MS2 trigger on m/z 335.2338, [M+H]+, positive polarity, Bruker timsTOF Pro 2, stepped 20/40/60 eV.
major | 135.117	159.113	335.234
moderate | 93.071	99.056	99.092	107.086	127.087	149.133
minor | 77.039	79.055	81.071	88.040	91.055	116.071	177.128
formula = C19H30N2O3
groups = amide; methoxy; carbamate
smiles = COC(=O)N1CCCN(C(=O)CC23CC4CC(CC(C4)C2)C3)CC1
